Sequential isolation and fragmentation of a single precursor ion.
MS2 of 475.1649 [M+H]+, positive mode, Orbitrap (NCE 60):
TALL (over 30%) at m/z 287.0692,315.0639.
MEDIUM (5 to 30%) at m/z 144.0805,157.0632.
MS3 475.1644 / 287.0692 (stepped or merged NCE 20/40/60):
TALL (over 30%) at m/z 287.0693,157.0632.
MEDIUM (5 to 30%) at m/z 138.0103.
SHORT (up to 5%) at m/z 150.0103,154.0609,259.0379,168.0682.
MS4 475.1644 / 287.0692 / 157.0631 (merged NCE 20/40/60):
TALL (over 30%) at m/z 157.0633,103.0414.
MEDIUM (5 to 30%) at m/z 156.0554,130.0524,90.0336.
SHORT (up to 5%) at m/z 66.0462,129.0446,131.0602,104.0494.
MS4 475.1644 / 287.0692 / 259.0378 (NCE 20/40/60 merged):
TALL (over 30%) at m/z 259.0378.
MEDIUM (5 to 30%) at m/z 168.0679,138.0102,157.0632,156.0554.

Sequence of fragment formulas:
C25H24ClN6O2+, minus C11H12N2O gives C14H12ClN4O+, minus C2H4 gives C12H8ClN4O+
{"formula": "C25H23ClN6O2", "smiles": "O=C(CCCc1nnc2c(=O)n(-c3ccc(Cl)cc3)ccn12)NCCc1c[nH]c2ccccc12", "name": "4-[7-(4-CHLOROPHENYL)-8-OXO-7H,8H-[1,2,4]TRIAZOLO[4,3-A]PYRAZIN-3-YL]-N-[2-(1H-INDOL-3-YL)ETHYL]BUTANAMIDE"}
